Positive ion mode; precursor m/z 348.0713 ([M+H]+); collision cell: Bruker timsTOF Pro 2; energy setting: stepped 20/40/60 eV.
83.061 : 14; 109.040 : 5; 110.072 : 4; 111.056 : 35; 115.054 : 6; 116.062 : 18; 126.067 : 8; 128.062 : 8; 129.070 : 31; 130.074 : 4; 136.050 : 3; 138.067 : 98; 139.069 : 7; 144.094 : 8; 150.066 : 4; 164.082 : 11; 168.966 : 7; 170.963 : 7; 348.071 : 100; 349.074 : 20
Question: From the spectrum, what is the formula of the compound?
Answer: C16H18BrN3O
Question: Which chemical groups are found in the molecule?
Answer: benzene ring; piperidine; aryl bromide
Question: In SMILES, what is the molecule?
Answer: Cn1ccnc(N2CCC(c3cccc(Br)c3)CC2)c1=O
Question: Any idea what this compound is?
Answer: 3-[4-(3-bromophenyl)piperidin-1-yl]-1-methyl-1,2-dihydropyrazin-2-one
